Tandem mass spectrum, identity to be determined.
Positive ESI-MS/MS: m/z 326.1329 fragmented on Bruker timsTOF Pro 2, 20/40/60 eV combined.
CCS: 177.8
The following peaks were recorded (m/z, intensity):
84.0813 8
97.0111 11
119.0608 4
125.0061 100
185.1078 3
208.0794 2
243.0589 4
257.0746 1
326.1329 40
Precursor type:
[M+H]+
So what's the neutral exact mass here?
325.1249
Ion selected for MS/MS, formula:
C18H20N3OS+
Which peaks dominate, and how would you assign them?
125.0061 C6H5OS+, 119.0608 C7H7N2+, 97.0111 C5H5S+, 84.0813 C5H10N+
Annotate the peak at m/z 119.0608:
C7H7N2+
Q: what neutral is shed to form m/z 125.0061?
C12H15N3
Which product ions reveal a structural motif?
84.0813 = tetrahydropyridinium (piperidine type)
Q: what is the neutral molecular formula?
C18H19N3OS
Double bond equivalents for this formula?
11
Functional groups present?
amide, benzene ring, piperidine, thiophene, imidazole
Assigned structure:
Cc1cscc1C(=O)N1CCCCC1c1nc2ccccc2[nH]1
